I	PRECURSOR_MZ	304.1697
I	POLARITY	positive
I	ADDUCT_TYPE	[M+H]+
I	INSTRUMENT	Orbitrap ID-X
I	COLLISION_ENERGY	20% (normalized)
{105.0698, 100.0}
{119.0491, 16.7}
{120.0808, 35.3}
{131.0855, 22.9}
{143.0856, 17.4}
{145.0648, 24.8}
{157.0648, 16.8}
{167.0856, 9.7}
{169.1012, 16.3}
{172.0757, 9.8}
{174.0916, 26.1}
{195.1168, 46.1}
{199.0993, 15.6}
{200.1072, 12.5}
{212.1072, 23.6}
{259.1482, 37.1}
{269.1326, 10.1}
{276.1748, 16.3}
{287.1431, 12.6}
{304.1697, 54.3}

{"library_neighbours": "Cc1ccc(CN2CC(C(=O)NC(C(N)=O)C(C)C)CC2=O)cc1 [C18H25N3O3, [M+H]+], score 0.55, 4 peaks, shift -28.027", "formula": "C21H21NO", "precursor_ion": "C21H22NO+", "fragments": "259.1482 C20H19+; 212.1072 C14H14NO+; 174.0916 C11H12NO+; 145.0648 C10H9O+; 131.0855 C10H11+", "smiles": "Cc1ccc(C=C2CNCC(=Cc3ccc(C)cc3)C2=O)cc1", "name": "Ubiquitin Isopeptidase Inhibitor II, F6"}
